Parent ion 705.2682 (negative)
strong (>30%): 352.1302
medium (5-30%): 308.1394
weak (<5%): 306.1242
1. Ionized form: [2M-H]-
2. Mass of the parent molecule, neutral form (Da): 353.1376
3. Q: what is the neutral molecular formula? C19H19N3O4
4. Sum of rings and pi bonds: 12
5. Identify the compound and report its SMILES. O=C(Nc1cccc(C(=O)N2CCCCC2C(=O)O)c1)c1cccnc1
6. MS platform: Bruker timsTOF Pro 2
7. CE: 40 eV
8. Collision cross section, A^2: 248.9
